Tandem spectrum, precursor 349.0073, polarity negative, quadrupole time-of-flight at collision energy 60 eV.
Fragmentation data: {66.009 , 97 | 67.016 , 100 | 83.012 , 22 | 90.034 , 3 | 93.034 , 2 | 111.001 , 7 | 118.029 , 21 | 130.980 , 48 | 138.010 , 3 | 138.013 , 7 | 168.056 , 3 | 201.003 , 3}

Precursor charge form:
[M-H]-
Monoisotopic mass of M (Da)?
350.0143
Report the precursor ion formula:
C13H9N4O4S2-
Which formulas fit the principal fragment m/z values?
66.009 C2N3-
Propose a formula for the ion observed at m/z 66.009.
C2N3-
Which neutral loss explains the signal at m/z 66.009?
C11H9NO4S2
Formula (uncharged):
C13H10N4O4S2
How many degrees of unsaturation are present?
11
Substructures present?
sulfone; benzene ring; thiazole
SMILES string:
C1Oc2ccc(-c3nc(CS(=O)(=O)c4nnc[nH]4)cs3)cc2O1
